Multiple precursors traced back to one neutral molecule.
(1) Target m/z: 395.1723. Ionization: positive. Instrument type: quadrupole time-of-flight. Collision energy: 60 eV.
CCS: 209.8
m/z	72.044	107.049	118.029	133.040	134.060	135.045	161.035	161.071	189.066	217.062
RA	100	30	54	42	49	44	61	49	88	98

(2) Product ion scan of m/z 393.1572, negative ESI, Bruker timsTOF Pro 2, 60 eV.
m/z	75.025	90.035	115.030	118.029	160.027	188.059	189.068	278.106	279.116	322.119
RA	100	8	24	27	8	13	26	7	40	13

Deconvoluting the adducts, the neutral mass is 394.1650 from 395.1723 as [M+H]+, 394.1645 from 393.1572 as [M-H]-.
Formula: C21H22N4O4
Fragments: from the [M+H]+ precursor, 217.062 C11H9N2O3+, 189.066 C10H9N2O2+, 161.035 C8H5N2O2+, 134.060 C8H8NO+, 72.044 C3H6NO+
Smiles: CCn1c(=O)[nH]c2cc(C(=O)Nc3ccc(C(=O)N(C)C)c(C)c3)ccc2c1=O
